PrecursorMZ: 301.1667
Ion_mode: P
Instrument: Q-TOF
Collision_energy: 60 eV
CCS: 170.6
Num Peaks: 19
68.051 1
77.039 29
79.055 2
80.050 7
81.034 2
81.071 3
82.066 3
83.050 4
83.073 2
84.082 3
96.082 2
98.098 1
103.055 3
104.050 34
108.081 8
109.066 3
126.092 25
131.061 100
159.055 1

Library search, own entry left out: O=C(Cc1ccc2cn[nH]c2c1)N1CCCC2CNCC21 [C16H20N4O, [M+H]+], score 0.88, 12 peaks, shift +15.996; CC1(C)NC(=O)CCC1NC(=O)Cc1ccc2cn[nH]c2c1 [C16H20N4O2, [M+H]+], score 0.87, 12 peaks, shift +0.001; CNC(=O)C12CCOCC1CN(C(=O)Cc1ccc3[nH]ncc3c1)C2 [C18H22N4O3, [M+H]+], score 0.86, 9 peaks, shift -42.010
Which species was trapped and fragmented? [M+H]+
Candidate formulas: C16H20N4O2 (+2.7 ppm), C16H28OS2 (+4.2 ppm), C11H20F4N4O (+7.0 ppm), C12H26ClFN2O3 (-7.2 ppm), C9H17FN10O (+7.8 ppm); 25 CHNOPSFCl formulas within 10 ppm
Best-fit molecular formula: C16H20N4O2
Main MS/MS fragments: 131.061 C8H7N2+, 126.092 C7H12NO+, 109.066 C7H9O+, 108.081 C7H10N+, 104.050 C7H6N+, 83.050 C5H7O+, 80.050 C5H6N+, 77.039 C6H5+
Which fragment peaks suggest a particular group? 84.082 = tetrahydropyridinium (piperidine type); 77.039 = phenyl
What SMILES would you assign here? NC(=O)CC1CCCN(C(=O)Cc2n[nH]c3ccccc23)C1
